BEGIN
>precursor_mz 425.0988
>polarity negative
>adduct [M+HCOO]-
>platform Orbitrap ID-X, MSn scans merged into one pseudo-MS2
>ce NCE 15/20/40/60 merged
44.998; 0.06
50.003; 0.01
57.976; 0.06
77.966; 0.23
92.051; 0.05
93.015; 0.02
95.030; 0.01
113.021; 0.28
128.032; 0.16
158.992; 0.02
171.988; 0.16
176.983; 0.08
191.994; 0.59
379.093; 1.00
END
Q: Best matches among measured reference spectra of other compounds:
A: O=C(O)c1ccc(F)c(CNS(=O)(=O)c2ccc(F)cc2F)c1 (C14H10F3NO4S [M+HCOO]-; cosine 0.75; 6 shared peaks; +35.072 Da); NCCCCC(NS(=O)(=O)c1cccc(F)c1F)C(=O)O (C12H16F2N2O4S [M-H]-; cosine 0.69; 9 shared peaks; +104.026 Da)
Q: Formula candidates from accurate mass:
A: C18H18F2N2O3S (-0.1 ppm), C12H20N4O8S (+1.1 ppm), C10H22F2N4O5S2 (+1.7 ppm), C9H19ClF2N6O6 (-4.4 ppm); 81 CHNOPSFCl formulas within 5 ppm
Q: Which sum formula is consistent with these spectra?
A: C18H18F2N2O3S
Q: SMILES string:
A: O=C(Nc1ccccc1)C1CCN(S(=O)(=O)c2cccc(F)c2F)CC1
Q: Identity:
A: 1-(2,3-difluorobenzenesulfonyl)-N-phenylpiperidine-4-carboxamide
